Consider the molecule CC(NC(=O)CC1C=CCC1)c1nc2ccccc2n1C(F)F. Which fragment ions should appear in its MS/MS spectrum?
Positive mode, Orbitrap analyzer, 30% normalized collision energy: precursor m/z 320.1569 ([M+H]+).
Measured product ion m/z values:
67.054	368	C5H7+
169.057	467	C8H7F2N2+
195.072	999	C10H9F2N2+
212.099	187	C10H12F2N3+
